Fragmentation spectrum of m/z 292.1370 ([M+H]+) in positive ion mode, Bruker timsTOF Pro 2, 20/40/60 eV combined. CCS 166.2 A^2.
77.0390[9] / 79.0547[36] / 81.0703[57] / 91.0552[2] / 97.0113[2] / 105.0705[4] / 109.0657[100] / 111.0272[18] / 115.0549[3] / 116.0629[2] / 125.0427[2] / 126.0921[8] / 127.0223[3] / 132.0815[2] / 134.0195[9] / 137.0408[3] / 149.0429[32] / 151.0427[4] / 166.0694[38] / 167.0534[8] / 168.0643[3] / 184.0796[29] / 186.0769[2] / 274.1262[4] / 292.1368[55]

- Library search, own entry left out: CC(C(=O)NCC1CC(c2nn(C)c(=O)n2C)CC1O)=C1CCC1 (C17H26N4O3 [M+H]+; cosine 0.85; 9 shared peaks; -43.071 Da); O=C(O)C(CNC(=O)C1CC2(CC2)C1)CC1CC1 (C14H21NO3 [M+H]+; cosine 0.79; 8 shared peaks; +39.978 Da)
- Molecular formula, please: C16H21NO2S
- What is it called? N-({4-methyl-4H,6H,7H-thieno[3,2-c]pyran-4-yl}methyl)bicyclo[3.1.0]hexane-6-carboxamide
- SMILES: C(NC(=O)C1C2CCCC21)C1(C)OCCc2sccc21
